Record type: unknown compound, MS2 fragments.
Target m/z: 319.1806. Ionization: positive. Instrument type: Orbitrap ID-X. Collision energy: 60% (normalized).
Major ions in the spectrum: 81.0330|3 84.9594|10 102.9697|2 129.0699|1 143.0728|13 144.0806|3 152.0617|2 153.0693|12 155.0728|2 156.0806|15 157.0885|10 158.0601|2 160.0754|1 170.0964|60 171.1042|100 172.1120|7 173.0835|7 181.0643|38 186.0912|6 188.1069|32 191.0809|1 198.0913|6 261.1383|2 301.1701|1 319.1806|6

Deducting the [M+H]+ adduct from the precursor gives 319.1806 - 1.0073 = 318.1733 Da.
12 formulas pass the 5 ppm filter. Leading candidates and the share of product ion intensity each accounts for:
C21H22N2O +0.3 ppm, 92%
C13H24ClFN6 -0.6 ppm, 57%
C11H20F2N8O +1.6 ppm, 90%
C18H23FN2O2 -3.2 ppm, 80%
Fragment-based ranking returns C21H22N2O; error = +0.3 ppm, RDBE = 12.
Top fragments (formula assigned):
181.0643 C13H9O+, loss of C8H14N2
171.1042 C12H13N+, loss of C9H10NO
170.0964 C12H12N+, loss of C9H11NO
156.0806 C11H10N+, loss of C10H13NO
143.0728 C10H9N+, loss of C11H14NO
Assigned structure CCc1nc2ccccc2c(C(=O)Nc2c(C)cccc2C)c1C; molecular formula C21H22N2O.
